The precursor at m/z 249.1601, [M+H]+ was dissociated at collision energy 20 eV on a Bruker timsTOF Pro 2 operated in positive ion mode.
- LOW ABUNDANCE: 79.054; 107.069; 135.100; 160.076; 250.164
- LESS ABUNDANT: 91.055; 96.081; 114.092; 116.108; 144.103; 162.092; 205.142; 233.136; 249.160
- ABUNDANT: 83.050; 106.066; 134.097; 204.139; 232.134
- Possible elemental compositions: C7H20N8S (-1.4 ppm), C14H20N2O2 (+1.4 ppm), C12H25O3P (-5.3 ppm); 7 CHNOPSFCl formulas within 10 ppm
- Predicted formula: C14H20N2O2
- Contained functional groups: amide, primary amine, benzene ring
- Which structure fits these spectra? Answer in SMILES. CN(CC1CCOC1)C(=O)C(N)c1ccccc1
